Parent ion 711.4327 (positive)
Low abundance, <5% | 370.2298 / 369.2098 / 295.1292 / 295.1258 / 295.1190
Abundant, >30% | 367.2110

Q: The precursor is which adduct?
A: [2M+Na]+
Q: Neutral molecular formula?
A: C19H28N4O2
Q: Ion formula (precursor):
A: C38H56N8NaO4+
Q: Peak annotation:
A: 367.2110 C19H28N4NaO2+
Q: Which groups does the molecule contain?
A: amide; tertiary amine; pyrrolidine; furan; pyrazole
Q: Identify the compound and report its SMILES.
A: CCN(CC)Cc1ccc(C(=O)N2CCCC2Cn2cc(C)cn2)o1
Q: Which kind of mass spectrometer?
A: Bruker timsTOF Pro 2
Q: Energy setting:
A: 60 eV
Q: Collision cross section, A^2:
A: 273.2
